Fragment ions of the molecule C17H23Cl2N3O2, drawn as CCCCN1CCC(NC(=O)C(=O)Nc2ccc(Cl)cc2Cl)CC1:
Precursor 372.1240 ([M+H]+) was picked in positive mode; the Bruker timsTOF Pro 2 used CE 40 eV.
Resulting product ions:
140.144 / 100 | 183.150 / 97 | 98.097 / 48 | 84.081 / 16 | 138.129 / 8 | 372.123 / 4 | 127.087 / 4 | 155.118 / 3 | 70.065 / 3 | 86.097 / 3 | 112.113 / 2 | 96.081 / 2
CCS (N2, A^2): 192.2
